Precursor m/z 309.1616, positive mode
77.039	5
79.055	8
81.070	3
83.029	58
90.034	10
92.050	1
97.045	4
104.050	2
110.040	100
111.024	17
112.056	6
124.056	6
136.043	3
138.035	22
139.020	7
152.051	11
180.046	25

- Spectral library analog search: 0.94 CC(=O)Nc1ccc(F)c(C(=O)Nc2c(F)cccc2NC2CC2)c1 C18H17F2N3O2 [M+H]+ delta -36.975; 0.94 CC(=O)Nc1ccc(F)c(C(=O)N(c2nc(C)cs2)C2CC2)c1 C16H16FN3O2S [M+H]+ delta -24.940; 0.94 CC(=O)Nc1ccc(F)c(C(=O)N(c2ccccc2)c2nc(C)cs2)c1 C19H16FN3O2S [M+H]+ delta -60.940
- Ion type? [M+H]+
- What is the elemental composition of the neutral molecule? C16H21FN2O3
- Top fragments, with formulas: 180.046 C9H7FNO2+, 152.051 C8H7FNO+, 138.035 C7H5FNO+, 124.056 C7H7FN+, 112.056 C6H7FN+, 110.040 C6H5FN+, 90.034 C6H4N+, 79.055 C6H7+
- Any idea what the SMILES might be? CC(=O)Nc1ccc(F)c(C(=O)N(C)CC2CCCCO2)c1
- Which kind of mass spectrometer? Bruker timsTOF Pro 2
- Which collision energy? 60 eV
- Collision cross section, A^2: 172.1
